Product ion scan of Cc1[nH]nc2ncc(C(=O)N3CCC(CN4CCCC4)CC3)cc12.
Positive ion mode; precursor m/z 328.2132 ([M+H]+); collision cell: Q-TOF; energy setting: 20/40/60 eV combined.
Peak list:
ABUNDANT | 160.052 [C8H6N3O+] 328.215 [C18H26N5O+]
LESS ABUNDANT | 105.045 132.056 [C7H6N3+] 257.141 [C14H17N4O+]
LOW ABUNDANCE | 98.097 [C6H12N+]
